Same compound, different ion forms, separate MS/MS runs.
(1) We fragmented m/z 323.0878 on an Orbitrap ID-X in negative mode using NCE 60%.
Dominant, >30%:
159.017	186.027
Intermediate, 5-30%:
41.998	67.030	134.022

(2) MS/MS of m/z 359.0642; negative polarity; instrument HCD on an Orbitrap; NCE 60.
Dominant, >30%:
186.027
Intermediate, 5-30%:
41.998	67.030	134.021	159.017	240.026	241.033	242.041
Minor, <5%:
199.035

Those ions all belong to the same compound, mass 324.0951 from 323.0878 as [M-H]-, 324.0948 from 359.0642 as [M+Cl]-.
Question: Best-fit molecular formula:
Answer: C13H11F3N6O
Question: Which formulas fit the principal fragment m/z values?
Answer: from the [M-H]- precursor, 67.030 C3H3N2-; 41.998 CNO-
Question: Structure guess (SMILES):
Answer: O=C(Cn1ccnc1)NCc1nnc2cc(C(F)(F)F)ccn12
